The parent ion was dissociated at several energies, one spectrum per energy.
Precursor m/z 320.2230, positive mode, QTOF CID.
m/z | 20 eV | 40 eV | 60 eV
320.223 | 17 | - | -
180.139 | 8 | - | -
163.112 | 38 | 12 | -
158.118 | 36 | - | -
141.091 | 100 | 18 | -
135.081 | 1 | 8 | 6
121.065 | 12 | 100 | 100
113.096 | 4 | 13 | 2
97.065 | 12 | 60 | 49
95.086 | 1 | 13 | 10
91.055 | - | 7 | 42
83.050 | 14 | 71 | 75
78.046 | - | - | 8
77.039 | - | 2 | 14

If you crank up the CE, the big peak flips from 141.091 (C8H13O2+) to 121.065 (C8H9O+).
- What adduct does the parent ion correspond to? [M+H]+
- Suggest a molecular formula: C19H29NO3
- Identify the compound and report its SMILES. COc1cccc(CC(C)(C)NC(=O)C(C)C2CCOCC2)c1
